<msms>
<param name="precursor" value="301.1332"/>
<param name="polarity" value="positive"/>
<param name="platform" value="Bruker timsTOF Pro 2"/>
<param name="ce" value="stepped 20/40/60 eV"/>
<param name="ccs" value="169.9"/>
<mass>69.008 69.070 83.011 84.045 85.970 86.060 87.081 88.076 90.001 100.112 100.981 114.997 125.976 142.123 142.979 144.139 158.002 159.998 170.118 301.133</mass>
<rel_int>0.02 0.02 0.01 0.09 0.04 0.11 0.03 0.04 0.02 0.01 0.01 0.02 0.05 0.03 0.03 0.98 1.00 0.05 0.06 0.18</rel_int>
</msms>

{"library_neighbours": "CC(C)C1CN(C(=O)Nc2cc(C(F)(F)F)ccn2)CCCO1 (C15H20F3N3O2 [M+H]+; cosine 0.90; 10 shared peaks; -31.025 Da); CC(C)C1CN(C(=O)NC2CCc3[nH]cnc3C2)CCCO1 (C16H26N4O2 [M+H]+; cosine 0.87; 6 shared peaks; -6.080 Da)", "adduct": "[M+H]+", "formula": "C12H20N4O3S", "fragments": "170.118 C9H16NO2+, 158.002 C4H4N3O2S+, 144.139 C8H18NO+, 86.060 C4H8NO+, 84.045 C4H6NO+", "smiles": "COc1nnc(NC(=O)N2CCCOC(C(C)C)C2)s1"}
